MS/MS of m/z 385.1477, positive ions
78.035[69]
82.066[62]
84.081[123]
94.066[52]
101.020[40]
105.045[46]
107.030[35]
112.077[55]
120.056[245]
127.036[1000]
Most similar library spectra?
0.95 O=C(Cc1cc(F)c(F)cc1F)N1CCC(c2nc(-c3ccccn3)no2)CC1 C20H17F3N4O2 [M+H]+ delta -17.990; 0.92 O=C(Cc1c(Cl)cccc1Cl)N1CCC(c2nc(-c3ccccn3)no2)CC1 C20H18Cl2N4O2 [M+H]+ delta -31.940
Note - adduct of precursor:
[M+H]+
Molecular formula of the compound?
C20H18F2N4O2
Formula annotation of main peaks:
127.036 C7H5F2+, 84.081 C5H10N+, 82.066 C5H8N+
Translate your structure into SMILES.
O=C(Cc1cc(F)ccc1F)N1CCC(c2nc(-c3ccccn3)no2)CC1
Which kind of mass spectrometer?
Bruker timsTOF Pro 2
Which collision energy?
60 eV
CCS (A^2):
173.7
